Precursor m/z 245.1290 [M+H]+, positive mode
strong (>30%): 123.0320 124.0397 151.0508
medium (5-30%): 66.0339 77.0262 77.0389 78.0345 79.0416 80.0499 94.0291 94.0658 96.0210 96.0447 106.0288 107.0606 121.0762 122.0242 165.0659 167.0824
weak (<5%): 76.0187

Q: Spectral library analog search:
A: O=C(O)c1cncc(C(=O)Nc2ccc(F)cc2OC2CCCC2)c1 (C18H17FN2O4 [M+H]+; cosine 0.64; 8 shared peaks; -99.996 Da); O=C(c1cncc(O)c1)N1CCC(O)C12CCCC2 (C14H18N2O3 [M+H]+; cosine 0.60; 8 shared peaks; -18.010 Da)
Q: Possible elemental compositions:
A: C6H18ClFN6O (+1.1 ppm), C14H16N2O2 (+2.2 ppm), C8H18F2N2O4 (-7.1 ppm); 12 CHNOPSFCl formulas within 10 ppm
Q: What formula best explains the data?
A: C14H16N2O2
Q: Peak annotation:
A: 151.0508 C7H7N2O2+; 124.0397 C6H6NO2+; 123.0320 C6H5NO2+; 122.0242 C6H4NO2+; 80.0499 C5H6N+
Q: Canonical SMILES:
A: C#CC(OC(=O)c1ccnc(N(C)C)c1)C1CC1
Q: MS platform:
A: Bruker timsTOF Pro 2
Q: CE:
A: 60 eV
Q: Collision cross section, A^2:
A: 159.3
